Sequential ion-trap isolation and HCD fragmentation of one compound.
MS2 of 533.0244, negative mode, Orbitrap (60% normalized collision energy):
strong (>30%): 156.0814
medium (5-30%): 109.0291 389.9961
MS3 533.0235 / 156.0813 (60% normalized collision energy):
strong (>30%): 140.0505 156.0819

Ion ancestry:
C25H17Cl3FN2O4-, minus C14H7Cl3FNO4 gives C11H10N-
Q: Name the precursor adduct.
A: [M-H]-
Q: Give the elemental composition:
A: C25H18Cl3FN2O4
Q: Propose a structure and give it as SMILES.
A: Cc1cn(C(=O)c2c(-c3c(Cl)cc(Cl)cc3Cl)noc2C(C)(C)F)c2cccc(C=CC(=O)O)c12
Q: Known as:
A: Safusidenib
